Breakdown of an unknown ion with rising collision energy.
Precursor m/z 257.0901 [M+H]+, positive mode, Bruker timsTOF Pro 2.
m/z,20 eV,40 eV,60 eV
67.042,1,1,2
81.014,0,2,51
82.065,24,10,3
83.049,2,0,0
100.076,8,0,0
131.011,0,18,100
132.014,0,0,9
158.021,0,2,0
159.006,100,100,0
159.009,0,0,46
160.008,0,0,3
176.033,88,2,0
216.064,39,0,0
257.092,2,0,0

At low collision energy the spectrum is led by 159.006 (C7H2F3O+); at high energy, 131.011 (C6H2F3+) takes over.
1. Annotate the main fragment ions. 216.064 C10H9F3NO+, 176.033 C7H5F3NO+, 159.006 C7H2F3O+, 131.011 C6H2F3+, 82.065 C5H8N+
2. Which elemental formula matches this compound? C12H11F3N2O
3. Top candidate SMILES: CCC(CC#N)NC(=O)c1cc(F)c(F)cc1F
